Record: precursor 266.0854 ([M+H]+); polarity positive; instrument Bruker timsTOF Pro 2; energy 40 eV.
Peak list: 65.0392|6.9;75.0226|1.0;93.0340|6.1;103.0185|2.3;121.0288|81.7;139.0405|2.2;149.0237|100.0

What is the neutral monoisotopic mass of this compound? 265.0773. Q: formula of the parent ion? C13H16NO3S+. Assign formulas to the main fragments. 149.0237 C8H5O3+; 121.0288 C7H5O2+; 93.0340 C6H5O+; 65.0392 C5H5+. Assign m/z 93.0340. C6H5O+. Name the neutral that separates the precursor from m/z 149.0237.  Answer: C5H11NS. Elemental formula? C13H15NO3S. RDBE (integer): 7. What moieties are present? carboxylic acid, amide, thioether, benzene ring. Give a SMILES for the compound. O=C(O)c1cccc(C(=O)N2CCCSCC2)c1.
